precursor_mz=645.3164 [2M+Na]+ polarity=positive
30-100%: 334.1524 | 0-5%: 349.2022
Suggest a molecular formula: C18H21N3O2. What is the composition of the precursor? C36H42N6NaO4+. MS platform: Bruker timsTOF Pro 2. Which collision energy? 20 eV. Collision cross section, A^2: 255.6.
